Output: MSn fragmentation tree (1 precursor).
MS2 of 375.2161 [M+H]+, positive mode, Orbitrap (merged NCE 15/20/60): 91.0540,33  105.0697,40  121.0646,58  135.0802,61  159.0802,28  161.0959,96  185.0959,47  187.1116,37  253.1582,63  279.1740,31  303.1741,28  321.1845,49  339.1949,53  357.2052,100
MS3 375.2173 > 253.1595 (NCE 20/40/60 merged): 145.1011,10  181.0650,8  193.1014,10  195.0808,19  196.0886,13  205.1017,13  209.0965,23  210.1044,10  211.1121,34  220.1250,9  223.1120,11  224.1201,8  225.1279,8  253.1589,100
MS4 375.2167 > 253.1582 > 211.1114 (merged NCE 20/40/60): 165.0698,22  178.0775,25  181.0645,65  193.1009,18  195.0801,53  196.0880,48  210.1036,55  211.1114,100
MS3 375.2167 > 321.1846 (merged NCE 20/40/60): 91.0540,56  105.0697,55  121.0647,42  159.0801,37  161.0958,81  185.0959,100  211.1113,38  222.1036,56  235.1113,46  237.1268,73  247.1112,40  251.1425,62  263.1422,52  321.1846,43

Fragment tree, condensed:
C22H31O5+ -(C4H10O4)-> C18H21O+ -(C3H6)-> C15H15O+
C22H31O5+ -(H6O3)-> C22H25O2+
What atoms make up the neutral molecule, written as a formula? C22H30O5. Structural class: Hydroxysteroids. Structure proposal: C12C(O)CC3(C)C(CCC3(O)C(=O)CO)C1CC(C)C1=CC(=O)C=CC12C. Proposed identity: methylprednisolone.
